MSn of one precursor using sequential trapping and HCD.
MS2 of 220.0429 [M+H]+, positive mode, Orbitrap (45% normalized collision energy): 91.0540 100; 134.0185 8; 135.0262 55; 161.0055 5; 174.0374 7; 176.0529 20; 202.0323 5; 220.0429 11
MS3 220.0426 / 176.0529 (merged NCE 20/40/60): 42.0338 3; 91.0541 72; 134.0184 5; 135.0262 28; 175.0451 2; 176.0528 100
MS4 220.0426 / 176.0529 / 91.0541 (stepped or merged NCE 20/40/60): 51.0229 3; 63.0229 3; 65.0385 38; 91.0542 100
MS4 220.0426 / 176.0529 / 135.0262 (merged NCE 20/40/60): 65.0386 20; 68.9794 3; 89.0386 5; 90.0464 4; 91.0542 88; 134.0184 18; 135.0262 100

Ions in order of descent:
C11H10NO2S+, minus CO2 gives C10H10NS+, minus C2H3N gives C8H7S+
formula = C11H9NO2S
smiles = Cc1nc(-c2ccc(C(=O)O)cc2)cs1
